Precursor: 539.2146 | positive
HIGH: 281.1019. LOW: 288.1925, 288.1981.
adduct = [2M+Na]+
neutral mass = 258.1117
formula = C13H14N4O2
precursor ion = C26H28N8NaO4+
instrument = Bruker timsTOF Pro 2
collision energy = 20 eV
ccs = 240.7
